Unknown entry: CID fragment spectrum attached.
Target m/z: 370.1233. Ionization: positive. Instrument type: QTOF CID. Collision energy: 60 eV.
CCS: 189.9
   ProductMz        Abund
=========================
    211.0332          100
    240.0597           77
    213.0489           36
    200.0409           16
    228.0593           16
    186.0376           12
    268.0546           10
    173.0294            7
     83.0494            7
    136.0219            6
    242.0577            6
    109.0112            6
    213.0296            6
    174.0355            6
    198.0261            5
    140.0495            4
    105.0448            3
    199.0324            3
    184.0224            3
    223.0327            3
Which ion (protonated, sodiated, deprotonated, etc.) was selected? [M+H]+. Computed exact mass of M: 369.1147. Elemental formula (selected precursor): C19H20N3O3S+. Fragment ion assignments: 268.0546 C14H10N3OS+, 240.0597 C13H10N3S+, 228.0593 C12H10N3S+, 213.0489 C12H9N2S+, 211.0332 C12H7N2S+, 136.0219 C7H6NS+, 105.0448 C6H5N2+, 83.0494 C5H7O+. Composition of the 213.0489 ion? C12H9N2S+. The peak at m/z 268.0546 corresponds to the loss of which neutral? C5H10O2. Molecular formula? C19H19N3O3S. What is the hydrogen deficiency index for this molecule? 12. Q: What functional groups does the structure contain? amide, benzene ring, pyridine, thiazole. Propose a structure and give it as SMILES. O=C(COCC1CCOC1)Nc1ccc(-c2nc3ccccc3s2)cn1.
